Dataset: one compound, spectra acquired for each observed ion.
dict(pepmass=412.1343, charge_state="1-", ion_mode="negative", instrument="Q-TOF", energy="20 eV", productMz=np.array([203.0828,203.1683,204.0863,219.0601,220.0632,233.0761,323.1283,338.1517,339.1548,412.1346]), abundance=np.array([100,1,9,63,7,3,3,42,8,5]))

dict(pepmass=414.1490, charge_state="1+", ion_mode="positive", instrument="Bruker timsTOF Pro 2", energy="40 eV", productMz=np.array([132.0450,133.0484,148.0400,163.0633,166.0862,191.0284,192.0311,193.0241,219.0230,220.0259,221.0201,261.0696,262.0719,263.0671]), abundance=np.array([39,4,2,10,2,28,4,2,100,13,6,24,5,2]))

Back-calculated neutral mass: 413.1416 from 412.1343 as [M-H]-; 413.1417 from 414.1490 as [M+H]+.
1. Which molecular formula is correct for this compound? C21H23N3O4S
2. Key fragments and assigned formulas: from the [M-H]- precursor, 233.0761 C12H13N2OS-; 219.0601 C11H11N2OS-
3. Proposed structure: CCCn1c(SCC(=O)Nc2ccc(OC)c(OC)c2)nc2ccccc2c1=O
